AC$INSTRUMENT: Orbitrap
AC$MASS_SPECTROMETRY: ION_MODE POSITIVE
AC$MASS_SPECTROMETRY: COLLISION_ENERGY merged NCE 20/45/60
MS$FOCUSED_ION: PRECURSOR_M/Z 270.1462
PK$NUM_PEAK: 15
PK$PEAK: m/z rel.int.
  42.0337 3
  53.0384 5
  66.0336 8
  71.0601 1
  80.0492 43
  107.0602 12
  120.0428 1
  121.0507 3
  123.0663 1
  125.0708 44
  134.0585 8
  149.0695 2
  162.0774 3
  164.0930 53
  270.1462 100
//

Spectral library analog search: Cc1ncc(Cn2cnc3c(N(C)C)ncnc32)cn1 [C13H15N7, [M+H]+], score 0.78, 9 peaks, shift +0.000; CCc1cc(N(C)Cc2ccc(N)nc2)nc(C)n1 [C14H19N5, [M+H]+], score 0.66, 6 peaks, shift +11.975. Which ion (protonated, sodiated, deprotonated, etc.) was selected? [M+H]+. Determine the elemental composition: C13H15N7. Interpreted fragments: 164.0930 C7H10N5+; 162.0774 C7H8N5+; 134.0585 C6H6N4+; 107.0602 C6H7N2+; 42.0337 C2H4N+. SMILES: Cc1cnc(Cn2cnc3c(N(C)C)ncnc32)cn1.
